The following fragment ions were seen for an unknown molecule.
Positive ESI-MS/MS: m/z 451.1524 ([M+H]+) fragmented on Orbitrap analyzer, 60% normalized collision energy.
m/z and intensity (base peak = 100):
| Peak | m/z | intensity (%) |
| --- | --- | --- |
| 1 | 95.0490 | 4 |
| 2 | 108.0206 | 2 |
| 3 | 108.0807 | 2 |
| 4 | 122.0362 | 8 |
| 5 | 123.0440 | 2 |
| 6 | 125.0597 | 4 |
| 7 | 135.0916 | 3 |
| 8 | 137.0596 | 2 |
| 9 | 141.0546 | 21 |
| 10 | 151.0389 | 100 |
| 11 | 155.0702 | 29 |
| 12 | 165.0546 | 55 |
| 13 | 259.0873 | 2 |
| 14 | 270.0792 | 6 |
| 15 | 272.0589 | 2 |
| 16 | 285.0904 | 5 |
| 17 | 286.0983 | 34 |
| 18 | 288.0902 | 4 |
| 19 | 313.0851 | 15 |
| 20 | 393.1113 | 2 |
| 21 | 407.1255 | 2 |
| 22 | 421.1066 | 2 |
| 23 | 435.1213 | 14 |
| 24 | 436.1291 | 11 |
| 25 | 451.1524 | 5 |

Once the [M+H]+ adduct is accounted for, M = 451.1524 - 1.0073 = 450.1451 Da.
Mass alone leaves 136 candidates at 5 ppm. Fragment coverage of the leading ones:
C22H19FN6O4 -0.1 ppm, 99%
C15H27N6O6PS +0.2 ppm, 99%
C23H23N4O4P -1.3 ppm, 100%
C24H23ClN4O3 -1.7 ppm, 100%
On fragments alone C24H23ClN4O3 and C23H23N4O4P are a draw. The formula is C24H23ClN4O3 (-1.7 ppm, RDBE 15).
So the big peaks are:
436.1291 C23H21ClN4O3+, loss of a methyl radical (CH3)
435.1213 C23H20ClN4O3+, loss of CH4
313.0851 C16H14ClN4O+, loss of C8H10O2
285.0904 C15H14ClN4+, loss of C9H10O3
270.0792 C15H13ClN3+, loss of C9H11NO3
165.0546 C9H9O3+, loss of C15H15ClN4
151.0389 C8H7O3+, loss of C16H17ClN4
The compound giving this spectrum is HhAntag, C24H23ClN4O3, SMILES COc1cc(OC)cc(C(=O)Nc2ccc(Cl)c(-c3nc4ccc(N(C)C)cc4[nH]3)c2)c1.
